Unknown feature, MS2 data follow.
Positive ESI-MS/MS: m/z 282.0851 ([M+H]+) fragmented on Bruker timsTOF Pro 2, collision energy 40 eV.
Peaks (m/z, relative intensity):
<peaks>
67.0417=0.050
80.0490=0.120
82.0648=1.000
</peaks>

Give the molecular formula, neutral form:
C13H10F3N3O
Resolved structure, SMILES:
Fc1cc(-c2noc(C3NCC4CC43)n2)cc(F)c1F
